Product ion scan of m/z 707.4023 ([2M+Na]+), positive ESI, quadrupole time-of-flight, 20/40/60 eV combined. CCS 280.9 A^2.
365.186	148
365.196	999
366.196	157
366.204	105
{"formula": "C19H26N4O2", "smiles": "CCc1c(NC(=O)NC2c3ccccc3CC2O)cnn1CC(C)C"}
